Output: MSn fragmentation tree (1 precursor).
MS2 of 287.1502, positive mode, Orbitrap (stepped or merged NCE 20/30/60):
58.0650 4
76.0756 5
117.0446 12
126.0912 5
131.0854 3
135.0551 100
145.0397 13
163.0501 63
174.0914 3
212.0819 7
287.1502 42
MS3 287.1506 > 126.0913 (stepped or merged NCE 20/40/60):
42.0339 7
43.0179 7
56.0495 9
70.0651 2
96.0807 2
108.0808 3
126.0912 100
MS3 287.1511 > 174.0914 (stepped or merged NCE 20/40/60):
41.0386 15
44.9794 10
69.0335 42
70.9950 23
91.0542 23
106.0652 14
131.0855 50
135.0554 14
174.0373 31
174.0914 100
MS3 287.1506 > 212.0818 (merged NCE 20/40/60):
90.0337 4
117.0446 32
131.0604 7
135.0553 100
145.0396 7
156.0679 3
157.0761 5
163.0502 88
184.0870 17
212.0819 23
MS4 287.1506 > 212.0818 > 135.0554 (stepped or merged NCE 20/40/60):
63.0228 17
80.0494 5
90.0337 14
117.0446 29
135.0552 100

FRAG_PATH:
C15H19N4O2+ -(C8H7N3O)-> C7H12NO+
C15H19N4O2+ -(C3H9NO)-> C12H10N3O+ -(C5H3N)-> C7H7N2O+
Question: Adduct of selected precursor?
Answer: [M+H]+
Question: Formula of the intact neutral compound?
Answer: C15H18N4O2
Question: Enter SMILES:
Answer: c1cc(C(=O)N2CC3OCCN(C)C3C2)nc2[nH]ccc12
